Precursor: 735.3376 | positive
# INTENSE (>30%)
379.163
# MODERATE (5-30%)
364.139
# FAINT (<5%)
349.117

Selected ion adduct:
[2M+Na]+
MolecularFormula:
C20H24N2O4
Assigned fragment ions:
379.163 C20H24N2NaO4+, 349.117 C18H18N2NaO4+
RDB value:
10
SMILES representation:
COc1ccc(OC)c(NC(=O)CCC(=O)NC(C)c2ccccc2)c1
Which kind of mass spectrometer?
Bruker timsTOF Pro 2
CE:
60 eV
Collision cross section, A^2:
260.3
